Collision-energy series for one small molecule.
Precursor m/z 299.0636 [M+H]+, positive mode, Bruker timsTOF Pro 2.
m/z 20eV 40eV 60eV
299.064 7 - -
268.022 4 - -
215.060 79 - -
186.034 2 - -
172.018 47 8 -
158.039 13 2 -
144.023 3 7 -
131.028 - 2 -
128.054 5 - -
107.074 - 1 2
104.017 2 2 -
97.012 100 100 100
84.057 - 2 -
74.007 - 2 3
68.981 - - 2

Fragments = 215.060 C7H11N4O2S+; 172.018 C5H6N3O2S+; 97.012 C5H5S+
Formula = C11H14N4O2S2
Smiles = CN(Cc1cccs1)C(=O)CSc1n[nH]c(=O)n1C
